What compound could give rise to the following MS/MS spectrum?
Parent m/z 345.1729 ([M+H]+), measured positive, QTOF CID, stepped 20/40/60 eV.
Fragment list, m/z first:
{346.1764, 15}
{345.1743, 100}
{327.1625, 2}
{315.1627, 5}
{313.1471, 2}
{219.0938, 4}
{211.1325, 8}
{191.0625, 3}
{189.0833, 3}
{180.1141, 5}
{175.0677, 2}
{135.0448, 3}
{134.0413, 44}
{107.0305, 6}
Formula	C18H21FN4O2
Smiles	COCCn1cc(C2OCCC2NCc2cccc(C#N)c2F)cn1
